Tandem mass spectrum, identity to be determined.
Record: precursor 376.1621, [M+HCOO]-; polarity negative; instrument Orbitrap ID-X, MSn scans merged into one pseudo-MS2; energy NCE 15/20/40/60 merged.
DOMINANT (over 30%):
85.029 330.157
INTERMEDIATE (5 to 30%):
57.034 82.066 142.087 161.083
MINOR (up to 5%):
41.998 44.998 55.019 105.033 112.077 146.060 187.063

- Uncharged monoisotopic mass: 331.1644
- Precursor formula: C17H22N5O5-
- Assign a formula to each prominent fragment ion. 330.157 C16H20N5O3-; 161.083 C8H9N4-; 146.060 C7H6N4-; 142.087 C7H12NO2-; 85.029 C4H5O2-; 82.066 C5H8N-; 57.034 C3H5O-
- m/z 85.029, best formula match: C4H5O2-
- Characteristic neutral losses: CH2O2 (formic acid from the adduct) to 330.157
- What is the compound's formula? C16H21N5O3
- What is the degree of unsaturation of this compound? 9
- Substructure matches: urea, pyridine, morpholine, pyrazole
- Propose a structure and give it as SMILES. Cc1nn(C)c2ncc(NC(=O)N3CCOC4(CCOC4)C3)cc12
